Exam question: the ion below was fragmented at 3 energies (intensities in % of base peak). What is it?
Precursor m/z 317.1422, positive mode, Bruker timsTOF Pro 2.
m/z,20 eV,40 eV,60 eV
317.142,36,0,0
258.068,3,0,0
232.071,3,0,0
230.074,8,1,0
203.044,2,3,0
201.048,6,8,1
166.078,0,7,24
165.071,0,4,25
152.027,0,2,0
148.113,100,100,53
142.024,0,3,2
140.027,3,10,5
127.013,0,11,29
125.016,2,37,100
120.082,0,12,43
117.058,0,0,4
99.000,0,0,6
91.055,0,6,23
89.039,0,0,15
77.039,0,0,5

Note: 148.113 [C10H14N+] is the top peak at low CE, replaced by 125.016 [C7H6Cl+] once the energy is high.
1. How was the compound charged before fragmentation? [M+H]+
2. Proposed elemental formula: C18H21ClN2O
3. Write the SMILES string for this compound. CCN(C)C(C(=O)NCc1ccc(Cl)cc1)c1ccccc1
